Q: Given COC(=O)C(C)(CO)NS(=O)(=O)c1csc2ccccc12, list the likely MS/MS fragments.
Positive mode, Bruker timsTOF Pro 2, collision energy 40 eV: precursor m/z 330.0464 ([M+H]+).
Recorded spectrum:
84.0448[8] <C4H6NO+>
89.0393[25]
116.0707[4] <C5H10NO2+>
121.0111[12]
133.0112[100] <C8H5S+>
136.0065[6] <C3H6NO3S+>
149.0061[88]
196.9733[21] <C8H5O2S2+>
Collision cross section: 178.6
